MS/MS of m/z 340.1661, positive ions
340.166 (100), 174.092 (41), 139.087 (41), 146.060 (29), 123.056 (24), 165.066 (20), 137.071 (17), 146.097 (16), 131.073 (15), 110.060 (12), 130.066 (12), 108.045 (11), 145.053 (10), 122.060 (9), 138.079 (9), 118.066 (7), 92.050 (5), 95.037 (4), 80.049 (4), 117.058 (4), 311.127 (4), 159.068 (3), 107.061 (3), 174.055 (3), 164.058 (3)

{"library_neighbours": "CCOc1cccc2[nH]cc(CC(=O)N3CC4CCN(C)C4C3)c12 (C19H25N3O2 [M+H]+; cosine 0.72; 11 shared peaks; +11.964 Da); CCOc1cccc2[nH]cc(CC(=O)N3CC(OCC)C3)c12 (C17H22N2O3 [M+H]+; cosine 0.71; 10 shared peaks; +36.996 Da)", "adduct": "[M+H]+", "candidate_formulas": "C19H21N3O3 (+1.6 ppm), C16H22FN3O4 (-1.8 ppm), C17H18FN7 (-5.7 ppm), C13H26ClN3O5 (+8.0 ppm); 44 CHNOPSFCl formulas within 10 ppm", "formula": "C19H21N3O3", "fragments": "174.092 C11H12NO+; 165.066 C8H9N2O2+; 146.097 C10H12N+; 146.060 C9H8NO+; 139.087 C7H11N2O+; 137.071 C7H9N2O+; 131.073 C9H9N+; 123.056 C6H7N2O+", "diagnostic_ions": "130.066 = indolylmethyl (quinolinium)", "smiles": "CCOc1cccc2[nH]cc(CC(=O)NCc3ccncc3OC)c12", "instrument": "Bruker timsTOF Pro 2", "collision_energy": "20/40/60 eV combined", "ccs": "177.1"}
